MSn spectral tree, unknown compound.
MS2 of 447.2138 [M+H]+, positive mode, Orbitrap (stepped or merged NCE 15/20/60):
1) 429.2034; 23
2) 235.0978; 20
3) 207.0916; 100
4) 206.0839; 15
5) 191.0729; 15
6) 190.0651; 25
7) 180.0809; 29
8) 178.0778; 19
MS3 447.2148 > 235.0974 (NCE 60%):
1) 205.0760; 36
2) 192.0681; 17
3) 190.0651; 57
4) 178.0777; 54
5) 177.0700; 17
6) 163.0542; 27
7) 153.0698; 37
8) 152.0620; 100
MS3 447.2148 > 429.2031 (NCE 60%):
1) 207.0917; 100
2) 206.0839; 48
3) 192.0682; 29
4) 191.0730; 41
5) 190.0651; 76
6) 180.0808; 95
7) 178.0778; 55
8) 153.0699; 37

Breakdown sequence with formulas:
C24H27N6O3+ -(C10H16N2O3)-> C14H11N4+
C24H27N6O3+ -(H2O)-> C24H25N6O2+
Question: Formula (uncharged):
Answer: C24H26N6O3
Question: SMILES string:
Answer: CCCc1nc(C(C)(C)O)c(C(=O)O)n1Cc1ccc(-c2ccccc2-c2nn[nH]n2)cc1
Question: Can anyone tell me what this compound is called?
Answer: Olmesartan
